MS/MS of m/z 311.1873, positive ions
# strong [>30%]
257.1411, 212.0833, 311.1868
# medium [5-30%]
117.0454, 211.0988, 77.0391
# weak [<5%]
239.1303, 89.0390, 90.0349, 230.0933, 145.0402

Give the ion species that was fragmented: [M+H]+
Q: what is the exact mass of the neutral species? 310.1794
Which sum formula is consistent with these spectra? C18H22N4O
Assign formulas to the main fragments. 257.1411 C14H17N4O+; 239.1303 C14H15N4+; 212.0833 C12H10N3O+; 211.0988 C12H11N4+; 90.0349 C6H4N+; 77.0391 C6H5+
Equivalents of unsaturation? 10
Suggested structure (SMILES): CCN(CC1CC1)C(=O)c1nc(C2CC2)n(-c2ccccc2)n1
Instrument: Bruker timsTOF Pro 2
Energy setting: 20/40/60 eV combined
CCS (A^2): 178.3
